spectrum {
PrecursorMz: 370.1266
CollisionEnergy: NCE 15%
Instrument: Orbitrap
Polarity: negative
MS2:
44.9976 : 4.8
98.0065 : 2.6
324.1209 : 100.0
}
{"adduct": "[M+HCOO]-", "formula": "C15H23N3OS2", "rdbe": "6", "groups": "tertiary amine; urea; thioether; piperidine; thiophene", "smiles": "O=C(NCC1CCN(C2CCSC2)CC1)Nc1cccs1"}
